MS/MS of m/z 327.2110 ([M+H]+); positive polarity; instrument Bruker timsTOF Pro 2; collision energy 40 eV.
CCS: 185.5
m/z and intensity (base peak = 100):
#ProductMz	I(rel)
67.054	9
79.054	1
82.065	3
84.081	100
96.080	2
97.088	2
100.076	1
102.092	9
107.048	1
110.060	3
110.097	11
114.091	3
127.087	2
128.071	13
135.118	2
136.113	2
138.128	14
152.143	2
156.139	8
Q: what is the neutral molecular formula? C17H30N2O2S. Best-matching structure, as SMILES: CCSC1CCC(NC(=O)N2CCC(OCC3CC3)CC2)C1.
